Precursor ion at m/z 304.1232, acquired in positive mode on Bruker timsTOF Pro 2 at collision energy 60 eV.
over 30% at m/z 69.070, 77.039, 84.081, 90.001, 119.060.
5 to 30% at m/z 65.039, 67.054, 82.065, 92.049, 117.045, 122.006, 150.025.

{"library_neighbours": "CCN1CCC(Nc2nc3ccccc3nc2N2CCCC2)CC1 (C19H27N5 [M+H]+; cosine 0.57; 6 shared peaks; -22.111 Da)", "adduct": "[M+H]+", "formula": "C14H17N5OS", "fragments": "90.001 C2H4NOS+; 77.039 C6H5+; 69.070 C5H9+", "rdbe": "9", "smiles": "O=C(CSc1nnnn1-c1ccccc1)NC1CCCC1", "name": "N-cyclopentyl-2-[(1-phenyl-1H-1,2,3,4-tetrazol-5-yl)sulfanyl]acetamide"}
